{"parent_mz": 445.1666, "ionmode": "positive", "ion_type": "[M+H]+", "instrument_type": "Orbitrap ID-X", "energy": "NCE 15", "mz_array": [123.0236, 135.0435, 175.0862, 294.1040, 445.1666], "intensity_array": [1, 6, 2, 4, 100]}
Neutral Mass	444.1598
Precursor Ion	C25H22FN4O3+
Fragments	294.1040 C17H13FN3O+; 135.0435 C8H7O2+
Diagnostic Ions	135.0435 = methylenedioxybenzyl or methoxybenzoyl
Formula	C25H21FN4O3
Rdbe	17
Groups	amide; methoxy; benzene ring; pyrazole; aryl fluoride
Smiles	c1ccc(C(=NNC(=O)c2cccc(OC)c2)c2c(C)[nH]n(-c3ccccc3)c2=O)c(F)c1
